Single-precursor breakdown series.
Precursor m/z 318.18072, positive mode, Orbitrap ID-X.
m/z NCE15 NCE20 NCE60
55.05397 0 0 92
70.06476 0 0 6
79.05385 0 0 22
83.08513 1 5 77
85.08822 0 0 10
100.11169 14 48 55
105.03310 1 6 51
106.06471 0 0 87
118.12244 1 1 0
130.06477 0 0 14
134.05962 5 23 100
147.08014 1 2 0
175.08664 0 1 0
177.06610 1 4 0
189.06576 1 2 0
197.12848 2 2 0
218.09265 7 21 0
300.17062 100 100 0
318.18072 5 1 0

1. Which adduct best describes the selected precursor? [M+H]+
2. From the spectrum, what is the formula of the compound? C17H23N3O3
3. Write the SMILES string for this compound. Cc1noc(-c2ccccc2)c1NC(=O)NC(C)(C)C(C)(C)O
